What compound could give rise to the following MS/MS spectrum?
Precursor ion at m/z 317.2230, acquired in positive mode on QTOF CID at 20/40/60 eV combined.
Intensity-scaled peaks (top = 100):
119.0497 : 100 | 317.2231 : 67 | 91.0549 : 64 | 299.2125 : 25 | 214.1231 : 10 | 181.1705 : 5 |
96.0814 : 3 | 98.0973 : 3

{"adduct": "[M+H]+", "precursor_ion": "C19H29N2O2+", "fragments": "299.2125 C19H27N2O+; 119.0497 C8H7O+; 91.0549 C7H7+", "neutral_losses": "H2O (water) to 299.2125", "formula": "C19H28N2O2", "rdbe": "7", "smiles": "C(=O)(c1ccccc1C)N1CCC(O)(CN2CCCCC2)CC1", "name": "1-(2-methylbenzoyl)-4-[(piperidin-1-yl)methyl]piperidin-4-ol"}
